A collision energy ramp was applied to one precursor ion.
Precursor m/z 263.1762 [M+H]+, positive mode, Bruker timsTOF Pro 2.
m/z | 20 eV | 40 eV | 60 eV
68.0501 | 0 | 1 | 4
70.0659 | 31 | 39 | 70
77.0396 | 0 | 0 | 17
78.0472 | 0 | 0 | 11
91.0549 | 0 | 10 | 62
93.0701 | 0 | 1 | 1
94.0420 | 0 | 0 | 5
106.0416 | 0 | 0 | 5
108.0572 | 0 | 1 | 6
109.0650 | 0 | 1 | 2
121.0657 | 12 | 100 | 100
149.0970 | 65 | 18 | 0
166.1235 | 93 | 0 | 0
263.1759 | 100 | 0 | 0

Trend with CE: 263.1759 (C15H23N2O2+) dominant early, 121.0657 (C8H9O+) dominant late.
Fragments: 166.1235 C10H16NO+; 149.0970 C10H13O+; 121.0657 C8H9O+; 91.0549 C7H7+; 78.0472 C6H6+; 77.0396 C6H5+; 70.0659 C4H8N+
Formula: C15H22N2O2
Smiles: COc1cccc(CC(C)NC(=O)C2CCCN2)c1
